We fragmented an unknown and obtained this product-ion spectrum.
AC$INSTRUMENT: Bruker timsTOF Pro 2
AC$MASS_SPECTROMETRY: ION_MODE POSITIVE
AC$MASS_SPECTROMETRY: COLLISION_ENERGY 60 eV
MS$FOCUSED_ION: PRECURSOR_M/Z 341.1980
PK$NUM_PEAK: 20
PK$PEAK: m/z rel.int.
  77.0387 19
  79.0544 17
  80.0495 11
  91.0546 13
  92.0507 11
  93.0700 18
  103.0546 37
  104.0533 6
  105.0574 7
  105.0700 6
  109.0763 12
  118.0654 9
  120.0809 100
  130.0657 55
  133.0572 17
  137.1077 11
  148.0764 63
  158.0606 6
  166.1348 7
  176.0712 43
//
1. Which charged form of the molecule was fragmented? [M+H]+
2. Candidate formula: C19H24N4O2
3. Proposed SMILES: Cn1ccnc1C1CCCN(C(=O)c2cc(=O)[nH]c3c2CCCC3)C1
4. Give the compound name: 4-[3-(1-methyl-1H-imidazol-2-yl)piperidine-1-carbonyl]-1,2,5,6,7,8-hexahydroquinolin-2-one
